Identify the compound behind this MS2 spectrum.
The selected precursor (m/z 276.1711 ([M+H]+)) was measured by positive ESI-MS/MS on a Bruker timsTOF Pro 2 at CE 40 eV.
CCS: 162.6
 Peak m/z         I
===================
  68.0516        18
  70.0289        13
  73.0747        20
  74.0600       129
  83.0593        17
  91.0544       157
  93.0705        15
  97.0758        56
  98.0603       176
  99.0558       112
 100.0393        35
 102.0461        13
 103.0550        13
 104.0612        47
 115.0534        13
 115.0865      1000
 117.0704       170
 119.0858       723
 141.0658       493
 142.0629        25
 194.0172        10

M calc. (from [M+H]+): 276.1711 - 1.0073 = 275.1638 Da
Candidate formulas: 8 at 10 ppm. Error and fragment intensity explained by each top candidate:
C15H21N3O2 +1.6 ppm, 97%
C12H22FN3O3 -2.5 ppm, 65%
C10H22ClN7 +4.7 ppm, 17%
C8H18FN9O +7.2 ppm, 81%
Fragment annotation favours C15H21N3O2, with a +1.6 ppm error and RDBE of 7.
Which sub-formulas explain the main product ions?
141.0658 C6H9N2O2+, loss of C9H13N
119.0858 C9H11+, loss of C6H11N3O2
117.0704 C9H9+, loss of C6H13N3O2
115.0865 C5H11N2O+, loss of C10H11NO
98.0603 C5H8NO+, loss of C10H14N2O
91.0544 C7H7+, loss of C8H15N3O2; benzyl/tropylium
74.0600 C3H8NO+, loss of C12H14N2O
Everything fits CC(=O)NC1CN(C(=O)NCCc2ccc(C)cc2)C1, a C15H21N3O2 molecule.
